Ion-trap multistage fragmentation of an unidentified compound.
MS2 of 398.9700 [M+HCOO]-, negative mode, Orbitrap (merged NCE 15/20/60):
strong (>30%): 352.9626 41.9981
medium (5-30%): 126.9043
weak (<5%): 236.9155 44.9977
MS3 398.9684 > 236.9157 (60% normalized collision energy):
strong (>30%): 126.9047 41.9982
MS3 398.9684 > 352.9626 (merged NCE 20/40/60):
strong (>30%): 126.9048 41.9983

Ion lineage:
C10H12IN2O7- -(C6H10O5)-> C4H2IN2O2-
C10H12IN2O7- -(CH2O2)-> C9H10IN2O5-
Q: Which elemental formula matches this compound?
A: C9H11IN2O5
Q: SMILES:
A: O=c1[nH]c(=O)n(C2CC(O)C(CO)O2)cc1I
Q: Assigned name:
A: idoxuridine
